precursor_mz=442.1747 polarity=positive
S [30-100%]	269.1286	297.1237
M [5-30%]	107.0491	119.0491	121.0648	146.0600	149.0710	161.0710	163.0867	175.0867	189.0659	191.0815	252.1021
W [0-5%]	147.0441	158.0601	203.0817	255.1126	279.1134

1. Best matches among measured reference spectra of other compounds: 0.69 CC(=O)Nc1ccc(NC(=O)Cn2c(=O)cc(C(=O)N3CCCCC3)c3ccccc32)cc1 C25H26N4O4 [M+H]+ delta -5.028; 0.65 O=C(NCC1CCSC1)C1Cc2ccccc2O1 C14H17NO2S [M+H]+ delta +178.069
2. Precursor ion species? [M+H]+
3. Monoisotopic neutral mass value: 441.1689
4. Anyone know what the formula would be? C26H23N3O4
5. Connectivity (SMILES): COc1ccc(C=NNC(=O)COc2ccccc2)cc1COc1cccc2cccnc12
6. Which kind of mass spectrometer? Orbitrap ID-X
7. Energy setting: NCE 30%
